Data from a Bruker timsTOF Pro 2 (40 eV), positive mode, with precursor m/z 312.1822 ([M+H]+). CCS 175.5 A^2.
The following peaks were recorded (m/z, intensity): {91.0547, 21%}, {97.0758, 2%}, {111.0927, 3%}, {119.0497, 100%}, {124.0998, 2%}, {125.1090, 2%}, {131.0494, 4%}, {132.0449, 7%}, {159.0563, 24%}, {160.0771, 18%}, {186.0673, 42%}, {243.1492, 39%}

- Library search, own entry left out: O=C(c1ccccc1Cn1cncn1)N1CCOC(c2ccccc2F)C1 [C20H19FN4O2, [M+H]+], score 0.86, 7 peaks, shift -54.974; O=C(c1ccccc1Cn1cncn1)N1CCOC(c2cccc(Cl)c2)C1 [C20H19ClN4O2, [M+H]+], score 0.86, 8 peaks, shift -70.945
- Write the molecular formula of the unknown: C17H21N5O
- Determine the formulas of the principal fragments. 243.1492 C15H19N2O+; 186.0673 C10H8N3O+; 160.0771 C10H10NO+; 119.0497 C8H7O+; 91.0547 C7H7+
- Any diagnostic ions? 91.0547 = benzyl/tropylium
- Identify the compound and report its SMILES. O=C(c1ccccc1Cn1cncn1)N1CCN(C2CC2)CC1
